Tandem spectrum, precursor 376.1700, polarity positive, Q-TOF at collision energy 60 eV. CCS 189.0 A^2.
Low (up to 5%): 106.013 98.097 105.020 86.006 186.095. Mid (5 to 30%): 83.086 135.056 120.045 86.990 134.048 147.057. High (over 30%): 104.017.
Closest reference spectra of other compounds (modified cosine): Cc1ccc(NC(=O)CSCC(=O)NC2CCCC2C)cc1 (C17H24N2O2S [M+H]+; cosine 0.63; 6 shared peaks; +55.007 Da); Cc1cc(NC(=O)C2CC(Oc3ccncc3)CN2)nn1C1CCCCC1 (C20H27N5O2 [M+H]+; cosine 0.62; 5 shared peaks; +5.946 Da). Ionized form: [M+H]+. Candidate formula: C19H25N3O3S. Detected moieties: amide, thioether, benzene ring. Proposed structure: CCOc1ccccc1-c1noc(CSCC(=O)NC2CCCCC2)n1.
